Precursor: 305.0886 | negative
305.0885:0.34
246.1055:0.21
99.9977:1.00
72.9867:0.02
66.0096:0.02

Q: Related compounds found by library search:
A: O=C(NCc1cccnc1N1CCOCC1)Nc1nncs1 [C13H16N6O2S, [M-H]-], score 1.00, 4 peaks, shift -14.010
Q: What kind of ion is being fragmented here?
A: [M-H]-
Q: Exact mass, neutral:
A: 306.0951
Q: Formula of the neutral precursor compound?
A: C14H15FN4OS
Q: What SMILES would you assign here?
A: C(=O)(Nc1nncs1)NC(c1ccc(F)cc1)C1CCC1
Q: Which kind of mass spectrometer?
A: Bruker timsTOF Pro 2
Q: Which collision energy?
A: stepped 20/40/60 eV
Q: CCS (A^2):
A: 175.1
